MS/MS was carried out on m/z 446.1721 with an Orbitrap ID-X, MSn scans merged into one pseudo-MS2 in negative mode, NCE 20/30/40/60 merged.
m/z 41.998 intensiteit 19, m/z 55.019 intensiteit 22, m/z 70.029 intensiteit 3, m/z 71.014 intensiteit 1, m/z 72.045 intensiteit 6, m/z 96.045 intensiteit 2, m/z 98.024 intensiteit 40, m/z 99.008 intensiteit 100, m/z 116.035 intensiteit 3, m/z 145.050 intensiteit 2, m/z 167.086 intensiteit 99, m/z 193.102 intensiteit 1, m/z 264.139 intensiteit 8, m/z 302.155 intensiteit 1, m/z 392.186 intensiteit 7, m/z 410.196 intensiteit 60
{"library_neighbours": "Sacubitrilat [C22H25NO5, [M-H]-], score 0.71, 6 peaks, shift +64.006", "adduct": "[M+Cl]-", "formula": "C24H29NO5", "fragments": "410.196 C24H28NO5-, 167.086 C13H11-, 99.008 C4H3O3-", "groups": "carboxylic acid; ester; amide; benzene ring", "smiles": "C(C(Cc1ccc(-c2ccccc2)cc1)NC(=O)CCC(=O)O)C(C)C(=O)OCC", "name": "Sacubitril"}
